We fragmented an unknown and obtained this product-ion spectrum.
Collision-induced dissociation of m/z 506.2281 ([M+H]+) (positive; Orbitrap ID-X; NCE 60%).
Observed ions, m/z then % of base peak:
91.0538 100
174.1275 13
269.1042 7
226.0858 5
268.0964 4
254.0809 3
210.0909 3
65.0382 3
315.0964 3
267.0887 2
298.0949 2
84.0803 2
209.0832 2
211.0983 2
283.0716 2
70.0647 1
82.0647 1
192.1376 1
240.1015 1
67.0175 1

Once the [M+H]+ adduct is accounted for, M = 506.2281 - 1.0073 = 505.2208 Da.
A 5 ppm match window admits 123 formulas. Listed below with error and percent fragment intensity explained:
C26H33F2N3O3S -0.5 ppm, 100%
C23H32ClN7O4 +0.8 ppm, 99%
C28H31N3O6 -0.9 ppm, 100%
C27H37FNO3PS -1.5 ppm, 100%
Parsimony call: C28H31N3O6 (-0.9 ppm, RDBE 15) beats C26H33F2N3O3S, which covers the fragments equally but needs more heteroatom kinds.
Key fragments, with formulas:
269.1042 C16H15NO3+, loss of C12H17N2O3
268.0964 C16H14NO3+, loss of C12H18N2O3
254.0809 C15H12NO3+, loss of C13H20N2O3
226.0858 C14H12NO2+, loss of C14H20N2O4
174.1275 C12H16N+, loss of C16H16N2O6
91.0538 C7H7+, loss of C21H25N3O6; benzyl/tropylium
Putative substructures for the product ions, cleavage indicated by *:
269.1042 *C(=O)C1=C(C)NC(C)=C(C(=O)OC)C1c1cccc(*)c1
268.0964 *C(=O)C1=C(C)NC(C)=C(C(=O)OC)C1c1cccc(*)c1
174.1275 *C1CCCN(Cc2ccccc2)C1
91.0538 *Cc1ccccc1
Which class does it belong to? Organoheterocyclic compounds > Piperidines > Benzylpiperidines
Output: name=Benidipine; formula=C28H31N3O6; smiles=O=C(OC1CCCN(Cc2ccccc2)C1)C1=C(C)NC(C)=C(C(=O)OC)C1c1cccc([N+](=O)[O-])c1
